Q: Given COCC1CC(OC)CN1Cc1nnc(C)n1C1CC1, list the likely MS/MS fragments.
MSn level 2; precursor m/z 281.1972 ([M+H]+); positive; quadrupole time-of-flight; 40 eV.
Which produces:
86.0605 (Intensität 70) 94.0657 (Intensität 258) 96.0813 (Intensität 105) 97.0654 (Intensität 41) 126.0923 (Intensität 83) 128.1076 (Intensität 85) 158.1182 (Intensität 999)
CCS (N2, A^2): 164.1
